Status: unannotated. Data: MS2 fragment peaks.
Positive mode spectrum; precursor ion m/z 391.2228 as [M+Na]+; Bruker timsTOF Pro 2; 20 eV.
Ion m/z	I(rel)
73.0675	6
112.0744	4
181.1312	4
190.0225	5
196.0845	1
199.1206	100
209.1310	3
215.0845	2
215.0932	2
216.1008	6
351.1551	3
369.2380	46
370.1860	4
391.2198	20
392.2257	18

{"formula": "C20H28N6O", "rdbe": "10", "smiles": "c1cccc2c1CN(CCNC(=O)Nc1ncn(C3CCCCC3)n1)CC2"}
